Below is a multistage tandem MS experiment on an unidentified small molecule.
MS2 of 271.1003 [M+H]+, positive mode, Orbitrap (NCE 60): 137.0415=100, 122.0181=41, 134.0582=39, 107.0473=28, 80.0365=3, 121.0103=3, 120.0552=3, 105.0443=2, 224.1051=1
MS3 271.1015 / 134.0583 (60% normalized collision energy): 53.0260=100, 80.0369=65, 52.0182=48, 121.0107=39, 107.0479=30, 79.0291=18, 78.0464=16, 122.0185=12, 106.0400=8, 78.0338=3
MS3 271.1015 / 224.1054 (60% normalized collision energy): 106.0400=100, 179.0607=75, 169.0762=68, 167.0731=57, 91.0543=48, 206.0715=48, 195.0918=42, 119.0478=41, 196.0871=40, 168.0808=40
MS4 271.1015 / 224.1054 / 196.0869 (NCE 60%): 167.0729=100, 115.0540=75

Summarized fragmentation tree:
C14H15N4S+, minus C8H9S gives C6H6N4+
C14H15N4S+, minus CH3S gives C13H12N4+, minus CH2N gives C12H10N3+
Formula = C14H14N4S
Smiles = C(Nc1cnc2[nH]ncc2c1)c1ccc(SC)cc1
